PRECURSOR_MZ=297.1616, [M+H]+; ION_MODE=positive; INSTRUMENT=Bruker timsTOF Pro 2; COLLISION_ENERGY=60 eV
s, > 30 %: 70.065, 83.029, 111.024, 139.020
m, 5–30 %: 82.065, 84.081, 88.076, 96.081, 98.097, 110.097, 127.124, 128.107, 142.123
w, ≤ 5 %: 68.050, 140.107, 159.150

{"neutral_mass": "296.1536", "precursor_ion": "C15H22FN2O3+", "fragments": "142.123 C8H16NO+; 139.020 C7H4FO2+; 111.024 C6H4FO+; 83.029 C5H4F+; 70.065 C4H8N+", "diagnostic_ions": "70.065 = pyrrolinium (proline/pyrrolidine immonium)", "formula": "C15H21FN2O3", "rdbe": "6", "groups": "amide, phenol, methoxy, tertiary amine, benzene ring, pyrrolidine, aryl fluoride", "smiles": "c1cc(O)c(C(=O)NCC2CCN(CCOC)C2)cc1F"}
